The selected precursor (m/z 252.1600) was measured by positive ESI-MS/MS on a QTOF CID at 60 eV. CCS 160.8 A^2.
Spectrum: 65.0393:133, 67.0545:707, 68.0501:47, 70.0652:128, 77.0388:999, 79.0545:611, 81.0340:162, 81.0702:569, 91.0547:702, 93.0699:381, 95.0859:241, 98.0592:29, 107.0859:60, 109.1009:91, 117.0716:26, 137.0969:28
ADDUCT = [M+H]+
FORMULA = C14H21NO3
SMILES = CC1CCC(=CC(=O)N2CCC(C(=O)O)C2)CC1
